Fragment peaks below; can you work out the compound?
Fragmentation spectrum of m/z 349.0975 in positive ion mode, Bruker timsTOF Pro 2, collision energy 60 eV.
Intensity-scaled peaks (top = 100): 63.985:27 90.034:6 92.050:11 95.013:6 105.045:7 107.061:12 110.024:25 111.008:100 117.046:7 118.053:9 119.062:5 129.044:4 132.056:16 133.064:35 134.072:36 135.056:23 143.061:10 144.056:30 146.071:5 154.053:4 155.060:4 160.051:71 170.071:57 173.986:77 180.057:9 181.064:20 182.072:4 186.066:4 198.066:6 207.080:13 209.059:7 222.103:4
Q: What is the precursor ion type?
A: [M+H]+
Q: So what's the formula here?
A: C15H16N4O4S
Q: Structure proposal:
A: CCCn1c(NC(=O)c2ccc(S(N)(=O)=O)o2)nc2ccccc21
